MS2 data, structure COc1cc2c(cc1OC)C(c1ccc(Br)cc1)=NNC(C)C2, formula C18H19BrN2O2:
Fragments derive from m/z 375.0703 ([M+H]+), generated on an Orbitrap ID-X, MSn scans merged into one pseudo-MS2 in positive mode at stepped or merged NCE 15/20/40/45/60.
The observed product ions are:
> 30 % | 204.1019 [C12H14NO2+], 375.0698 [C18H20BrN2O2+]
5–30 % | 146.0725 [C10H10O+], 160.0756 [C10H10NO+], 173.0835 [C11H11NO+], 177.0910 [C11H13O2+], 188.0705 [C11H10NO2+], 189.0783 [C11H11NO2+]
